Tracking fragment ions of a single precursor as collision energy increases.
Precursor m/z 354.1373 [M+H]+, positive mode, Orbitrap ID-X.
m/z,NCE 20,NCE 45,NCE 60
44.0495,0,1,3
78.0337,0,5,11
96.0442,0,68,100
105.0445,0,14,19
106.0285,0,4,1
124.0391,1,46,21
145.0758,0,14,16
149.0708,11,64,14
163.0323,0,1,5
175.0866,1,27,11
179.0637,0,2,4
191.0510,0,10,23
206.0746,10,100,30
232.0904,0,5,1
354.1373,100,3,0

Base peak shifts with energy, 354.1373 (C18H20N5OS+) first, then 96.0442 (C5H6NO+) at the top of the ramp.
Key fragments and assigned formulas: 206.0746 C10H12N3S+; 191.0510 C9H9N3S+; 175.0866 C10H11N2O+; 149.0708 C8H9N2O+; 145.0758 C9H9N2+; 105.0445 C6H5N2+; 96.0442 C5H6NO+; 78.0337 C5H4N+. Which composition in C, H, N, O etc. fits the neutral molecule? C18H19N5OS. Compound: 1-{6-ethylthieno[2,3-d]pyrimidin-4-yl}-4-(pyridine-2-carbonyl)piperazine. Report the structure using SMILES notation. CCc1cc2c(N3CCN(C(=O)c4ccccn4)CC3)ncnc2s1.
